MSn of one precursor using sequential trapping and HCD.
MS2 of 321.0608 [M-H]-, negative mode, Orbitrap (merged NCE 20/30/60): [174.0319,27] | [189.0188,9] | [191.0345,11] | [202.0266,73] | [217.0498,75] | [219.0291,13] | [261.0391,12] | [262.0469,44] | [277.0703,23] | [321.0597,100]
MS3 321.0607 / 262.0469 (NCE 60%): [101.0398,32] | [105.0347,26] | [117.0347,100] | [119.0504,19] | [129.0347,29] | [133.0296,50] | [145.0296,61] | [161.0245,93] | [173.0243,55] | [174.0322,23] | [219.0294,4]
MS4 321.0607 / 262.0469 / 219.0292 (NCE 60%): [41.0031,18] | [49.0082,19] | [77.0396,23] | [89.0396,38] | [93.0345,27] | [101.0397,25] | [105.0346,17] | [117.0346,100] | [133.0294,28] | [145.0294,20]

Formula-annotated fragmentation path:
C15H13O8-, minus C2H3O2 gives C13H10O6-, minus C2H3O gives C11H7O5-
{"formula": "C15H14O8", "class": "Benzopyrans / 1-benzopyrans", "smiles": "COC(=O)c1c(O)c(O)cc2oc3c(c(=O)c12)COC(C)(O)C3"}
